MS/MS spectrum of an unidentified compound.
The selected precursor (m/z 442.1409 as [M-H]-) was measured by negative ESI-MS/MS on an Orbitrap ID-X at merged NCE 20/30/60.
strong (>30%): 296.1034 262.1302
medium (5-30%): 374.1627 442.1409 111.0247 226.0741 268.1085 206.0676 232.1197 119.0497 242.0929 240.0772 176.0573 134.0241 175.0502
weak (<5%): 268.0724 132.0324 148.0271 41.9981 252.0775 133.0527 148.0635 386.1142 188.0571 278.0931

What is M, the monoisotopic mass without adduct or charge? 443.1481
Composition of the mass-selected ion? C25H20N3O5-
Identify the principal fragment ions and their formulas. 296.1034 C16H14N3O3-; 268.1085 C15H14N3O2-; 242.0929 C13H12N3O2-; 240.0772 C13H10N3O2-; 119.0497 C8H7O-
What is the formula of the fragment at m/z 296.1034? C16H14N3O3-
How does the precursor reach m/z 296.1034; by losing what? C9H6O2
Which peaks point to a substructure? 41.9981 = cyanate
Suggest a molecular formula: C25H21N3O5
Equivalents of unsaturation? 17
Does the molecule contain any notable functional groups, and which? amide; lactam; benzene ring
Assigned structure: CC1Oc2ccc(NC(=O)c3cccc(NC(=O)C4Cc5ccccc5O4)c3)cc2NC1=O
